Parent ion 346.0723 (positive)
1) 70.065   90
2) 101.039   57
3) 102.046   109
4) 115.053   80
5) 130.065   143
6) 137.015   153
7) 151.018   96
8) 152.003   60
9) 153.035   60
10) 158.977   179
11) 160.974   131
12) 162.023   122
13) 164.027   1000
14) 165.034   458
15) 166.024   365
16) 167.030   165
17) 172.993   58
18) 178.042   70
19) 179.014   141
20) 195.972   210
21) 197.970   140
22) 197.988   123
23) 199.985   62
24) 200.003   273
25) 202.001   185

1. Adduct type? [M+H]+
2. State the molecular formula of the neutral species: C14H17Cl2N3O3
3. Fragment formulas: 200.003 C9H8Cl2N+, 195.972 C9H4Cl2N+, 164.027 C9H7ClN+
4. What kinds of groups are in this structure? amide; imide; tertiary amine; urea; benzene ring; morpholine; aryl chloride
5. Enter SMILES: CC(C(=O)NC(N)=O)N1CCOC(c2ccc(Cl)c(Cl)c2)C1
6. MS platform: Bruker timsTOF Pro 2
7. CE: 60 eV
8. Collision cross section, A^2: 182.4
